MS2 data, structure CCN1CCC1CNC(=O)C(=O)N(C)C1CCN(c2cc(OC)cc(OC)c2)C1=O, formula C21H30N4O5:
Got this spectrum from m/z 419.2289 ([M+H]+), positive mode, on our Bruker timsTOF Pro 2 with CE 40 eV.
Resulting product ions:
98.097  38 (C6H12N+) | 141.103  20 (C7H13N2O+) | 166.087  100 (C9H12NO2+) | 180.065  8 (C9H10NO3+) | 220.097  25 (C12H14NO3+) | 249.124  63 (C13H17N2O3+) | 251.139  56 (C13H19N2O3+) | 277.118  21 (C14H17N2O4+)
